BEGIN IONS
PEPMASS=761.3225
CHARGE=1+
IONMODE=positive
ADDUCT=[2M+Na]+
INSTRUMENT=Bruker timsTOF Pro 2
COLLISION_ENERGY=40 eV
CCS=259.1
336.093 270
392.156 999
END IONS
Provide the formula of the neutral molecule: C18H22F3N3O2
Ion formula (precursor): C36H44F6N6NaO4+
